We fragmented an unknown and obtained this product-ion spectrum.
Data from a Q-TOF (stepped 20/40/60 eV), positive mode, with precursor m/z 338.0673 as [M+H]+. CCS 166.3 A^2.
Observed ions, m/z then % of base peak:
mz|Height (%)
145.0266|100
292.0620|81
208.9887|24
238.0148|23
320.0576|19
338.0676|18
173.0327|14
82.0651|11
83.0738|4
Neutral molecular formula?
C13H14F3NO4S
Tentative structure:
O=C(O)C1CCN(S(=O)(=O)c2cccc(C(F)(F)F)c2)CC1
